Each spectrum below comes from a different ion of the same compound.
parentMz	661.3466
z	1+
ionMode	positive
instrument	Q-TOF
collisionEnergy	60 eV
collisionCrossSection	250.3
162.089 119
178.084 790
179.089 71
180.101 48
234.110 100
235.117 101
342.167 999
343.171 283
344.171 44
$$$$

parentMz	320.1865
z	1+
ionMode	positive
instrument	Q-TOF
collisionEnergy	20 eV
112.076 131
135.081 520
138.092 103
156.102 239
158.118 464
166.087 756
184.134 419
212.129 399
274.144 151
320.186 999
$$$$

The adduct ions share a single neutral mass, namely 319.1787 from 661.3466 as [2M+Na]+, 319.1792 from 320.1865 as [M+H]+.
Neutral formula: C18H25NO4. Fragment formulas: from the [M+H]+ precursor, 212.129 C11H18NO3+, 184.134 C10H18NO2+, 166.087 C9H12NO2+, 158.118 C8H16NO2+, 135.081 C9H11O+. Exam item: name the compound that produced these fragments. ethyl 1-[2-(3-methylphenoxy)propanoyl]piperidine-3-carboxylate. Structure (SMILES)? C1(C(=O)OCC)CCCN(C(=O)C(C)Oc2cccc(C)c2)C1.
